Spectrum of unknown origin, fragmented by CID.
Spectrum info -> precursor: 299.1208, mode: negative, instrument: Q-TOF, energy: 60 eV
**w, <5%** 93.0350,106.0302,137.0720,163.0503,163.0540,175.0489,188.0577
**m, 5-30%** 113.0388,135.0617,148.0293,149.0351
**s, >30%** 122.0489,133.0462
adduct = [M-H]-
formula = C17H17FN2O2
smiles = Cc1cc(=O)n(C)cc1NC(=O)C1CC1c1ccc(F)cc1
name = N-(1,4-dimethyl-6-oxo-1,6-dihydropyridin-3-yl)-2-(4-fluorophenyl)cyclopropane-1-carboxamide
